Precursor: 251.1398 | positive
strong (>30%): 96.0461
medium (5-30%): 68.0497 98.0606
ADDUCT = [M+H-H2O]+
FORMULA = C13H20N2O4
PRECURSOR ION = C13H19N2O3+
FRAGMENTS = 98.0606 C5H8NO+, 96.0461 C5H6NO+, 68.0497 C4H6N+
SMILES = n1c(C)oc(C(=O)NCC(CC)(CC)C(=O)O)c1C
INSTRUMENT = Bruker timsTOF Pro 2
COLLISION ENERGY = 60 eV
CCS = 155.7
